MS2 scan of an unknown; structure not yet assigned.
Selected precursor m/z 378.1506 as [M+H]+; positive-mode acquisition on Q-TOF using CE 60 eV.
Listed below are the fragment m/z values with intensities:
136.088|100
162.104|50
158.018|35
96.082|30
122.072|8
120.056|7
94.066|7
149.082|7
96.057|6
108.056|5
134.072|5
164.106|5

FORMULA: C18H21ClFN5O
SMILES: O=C(CN1CCCC(c2nncn2C2CC2)C1)Nc1cc(Cl)ccc1F
NAME: N-(5-chloro-2-fluorophenyl)-2-[3-(4-cyclopropyl-4H-1,2,4-triazol-3-yl)piperidin-1-yl]acetamide
